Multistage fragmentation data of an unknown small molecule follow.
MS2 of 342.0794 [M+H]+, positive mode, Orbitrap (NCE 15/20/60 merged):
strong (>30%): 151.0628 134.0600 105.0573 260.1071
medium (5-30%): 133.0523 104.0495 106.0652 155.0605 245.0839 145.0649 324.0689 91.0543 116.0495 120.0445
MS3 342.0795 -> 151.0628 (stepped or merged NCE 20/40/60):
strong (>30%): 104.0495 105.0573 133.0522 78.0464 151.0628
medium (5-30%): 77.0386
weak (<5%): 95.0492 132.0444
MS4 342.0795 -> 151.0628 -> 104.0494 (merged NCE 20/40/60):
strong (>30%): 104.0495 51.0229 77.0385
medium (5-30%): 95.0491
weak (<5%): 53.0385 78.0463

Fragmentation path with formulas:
C18H16NO4S+ -(C10H7O2S)-> C8H9NO2+ -(CH3O2)-> C7H6N+
What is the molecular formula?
C18H15NO4S
What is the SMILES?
CN(c1ccccc1C(=O)O)S(=O)(=O)c1cccc2ccccc12
